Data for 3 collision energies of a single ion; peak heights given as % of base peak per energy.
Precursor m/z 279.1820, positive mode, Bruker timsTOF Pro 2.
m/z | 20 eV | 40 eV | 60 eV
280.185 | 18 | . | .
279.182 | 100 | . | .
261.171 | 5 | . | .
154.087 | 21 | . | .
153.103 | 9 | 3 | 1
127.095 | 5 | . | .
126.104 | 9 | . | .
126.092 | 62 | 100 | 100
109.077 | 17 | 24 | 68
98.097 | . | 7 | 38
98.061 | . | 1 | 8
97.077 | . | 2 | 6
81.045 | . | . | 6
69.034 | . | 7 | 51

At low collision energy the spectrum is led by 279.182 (C14H23N4O2+); at high energy, 126.092 (C7H12NO+) takes over.
Adduct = [M+H]+
Formula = C14H22N4O2
Smiles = CCC(C(=O)NCCc1nccn1C)N1CCCC1=O
Name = N-[2-(1-methyl-1H-imidazol-2-yl)ethyl]-2-(2-oxopyrrolidin-1-yl)butanamide
